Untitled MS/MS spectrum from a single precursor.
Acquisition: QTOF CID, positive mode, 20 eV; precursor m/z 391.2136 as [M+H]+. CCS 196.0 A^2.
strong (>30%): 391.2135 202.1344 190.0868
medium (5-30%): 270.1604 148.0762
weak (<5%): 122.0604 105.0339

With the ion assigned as [M+H]+, the free molecule has mass 391.2136 - 1.0073 = 390.2063.
formula_candidates=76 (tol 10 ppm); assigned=C23H26N4O2; error=+1.9 ppm; rdbe=13
Here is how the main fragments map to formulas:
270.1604 C16H20N3O+, loss of C7H7NO
202.1344 C12H16N3+, loss of C11H11NO2
190.0868 C11H12NO2+, loss of C12H15N3
148.0762 C9H10NO+, loss of C14H17N3O
105.0339 C7H5O+, loss of C16H22N4O; benzoyl
Proposed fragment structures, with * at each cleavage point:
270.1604 *C(C)CC(=O)N1CCN(Cc2ccc(C#N)cc2)CC1
202.1344 *N1CCN(Cc2ccc(C#N)cc2)CC1
190.0868 *C(=O)CC(C)NC(=O)c1ccccc1
148.0762 *C(C)NC(=O)c1ccccc1
The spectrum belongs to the C23H26N4O2 compound CC(CC(=O)N1CCN(Cc2ccc(C#N)cc2)CC1)NC(=O)c1ccccc1.
